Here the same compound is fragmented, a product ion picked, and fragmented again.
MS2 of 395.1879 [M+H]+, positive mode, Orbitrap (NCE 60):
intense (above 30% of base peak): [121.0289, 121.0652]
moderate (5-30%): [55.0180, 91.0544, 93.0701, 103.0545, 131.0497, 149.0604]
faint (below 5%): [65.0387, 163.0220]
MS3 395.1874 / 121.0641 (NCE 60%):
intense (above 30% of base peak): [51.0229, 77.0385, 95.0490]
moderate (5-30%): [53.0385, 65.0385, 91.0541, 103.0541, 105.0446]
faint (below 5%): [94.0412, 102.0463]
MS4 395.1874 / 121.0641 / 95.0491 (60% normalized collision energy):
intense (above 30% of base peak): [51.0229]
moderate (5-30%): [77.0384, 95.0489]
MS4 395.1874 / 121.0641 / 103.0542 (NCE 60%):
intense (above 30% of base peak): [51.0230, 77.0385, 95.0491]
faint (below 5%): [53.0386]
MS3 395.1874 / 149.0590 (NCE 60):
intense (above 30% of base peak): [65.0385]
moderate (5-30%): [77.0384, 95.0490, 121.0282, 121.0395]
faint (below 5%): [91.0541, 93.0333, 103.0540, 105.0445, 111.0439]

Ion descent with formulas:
C22H24FN4O2+, minus C14H15FN4O gives C8H9O+, minus C2H2 gives C6H7O+
C22H24FN4O2+, minus C14H15FN4O gives C8H9O+, minus H2O gives C8H7+
C22H24FN4O2+, minus C13H15FN4 gives C9H9O2+
Question: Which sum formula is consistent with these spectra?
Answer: C22H23FN4O2
Question: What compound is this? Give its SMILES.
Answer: CCOc1ccccc1C(=O)N1CCN(c2nccn2-c2ccccc2F)CC1
